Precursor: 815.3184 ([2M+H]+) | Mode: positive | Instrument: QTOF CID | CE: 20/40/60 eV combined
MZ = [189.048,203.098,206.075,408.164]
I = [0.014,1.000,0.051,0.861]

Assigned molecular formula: C22H19F2N5O. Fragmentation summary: 203.098 C12H12FN2+. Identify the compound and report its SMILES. Cc1cnn(-c2ccc(C(C)NC(=O)c3c[nH]nc3-c3ccccc3F)cc2F)c1.
